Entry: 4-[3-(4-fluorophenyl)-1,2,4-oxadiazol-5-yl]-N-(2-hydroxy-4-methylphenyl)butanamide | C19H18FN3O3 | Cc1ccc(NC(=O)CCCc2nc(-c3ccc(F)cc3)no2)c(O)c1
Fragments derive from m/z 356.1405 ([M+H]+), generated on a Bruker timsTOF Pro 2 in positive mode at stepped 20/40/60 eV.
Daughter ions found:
m/z 相対強度
233.072 999
137.051 579
191.062 518
124.076 469
205.078 445
174.092 172
192.102 121
202.087 115
122.060 113
106.065 109
163.031 108
95.029 107
220.097 103
151.067 100
338.131 88
94.066 79
Ion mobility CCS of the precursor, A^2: 186.6
